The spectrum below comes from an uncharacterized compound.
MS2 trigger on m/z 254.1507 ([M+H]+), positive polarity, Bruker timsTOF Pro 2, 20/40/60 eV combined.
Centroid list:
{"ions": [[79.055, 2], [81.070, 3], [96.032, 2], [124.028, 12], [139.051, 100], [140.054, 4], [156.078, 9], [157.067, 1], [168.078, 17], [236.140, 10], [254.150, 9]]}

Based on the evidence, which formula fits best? C12H19N3O3
Q: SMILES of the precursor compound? C1(C)(C)C(O)CCN1C(=O)c1cc(OC)n(C)n1
